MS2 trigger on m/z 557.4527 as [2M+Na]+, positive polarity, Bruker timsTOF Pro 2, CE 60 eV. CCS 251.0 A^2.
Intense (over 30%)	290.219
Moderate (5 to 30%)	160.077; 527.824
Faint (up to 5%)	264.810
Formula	C15H29N3O
Smiles	CC(C)(C)CNC(=O)NC1CCN(CC(=C)C)CC1
Name	3-(2,2-dimethylpropyl)-1-[1-(2-methylprop-2-en-1-yl)piperidin-4-yl]urea
